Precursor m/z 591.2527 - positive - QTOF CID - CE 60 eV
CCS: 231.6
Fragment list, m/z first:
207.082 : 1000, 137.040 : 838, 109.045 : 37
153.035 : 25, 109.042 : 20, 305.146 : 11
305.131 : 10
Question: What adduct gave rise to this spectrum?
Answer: [2M+H]+
Question: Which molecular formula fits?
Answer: C15H18FNO4
Question: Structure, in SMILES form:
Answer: CN(CC(=O)O)C(=O)c1ccc(F)c(COCC2CC2)c1
